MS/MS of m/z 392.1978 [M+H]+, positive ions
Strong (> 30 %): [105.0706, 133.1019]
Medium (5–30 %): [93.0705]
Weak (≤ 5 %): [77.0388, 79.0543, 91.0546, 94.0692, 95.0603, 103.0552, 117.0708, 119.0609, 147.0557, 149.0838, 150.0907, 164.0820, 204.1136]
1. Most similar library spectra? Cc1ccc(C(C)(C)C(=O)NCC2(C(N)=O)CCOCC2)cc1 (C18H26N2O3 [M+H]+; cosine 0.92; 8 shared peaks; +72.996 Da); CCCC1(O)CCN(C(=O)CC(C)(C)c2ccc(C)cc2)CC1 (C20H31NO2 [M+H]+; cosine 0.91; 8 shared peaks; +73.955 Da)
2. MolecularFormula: C23H25N3O3
3. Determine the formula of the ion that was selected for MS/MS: C23H26N3O3+
4. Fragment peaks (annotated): 147.0557 C8H7N2O+; 133.1019 C10H13+; 93.0705 C7H9+; 91.0546 C7H7+; 79.0543 C6H7+; 77.0388 C6H5+
5. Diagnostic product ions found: 77.0388 = phenyl
6. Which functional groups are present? amide, benzene ring
7. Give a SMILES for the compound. C(Oc1ccc(NC(=O)C(C)(C)c2ccc(C)cc2)cc1)c1noc(C2CC2)n1
8. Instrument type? Bruker timsTOF Pro 2
9. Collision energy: 60 eV
10. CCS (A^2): 208.4
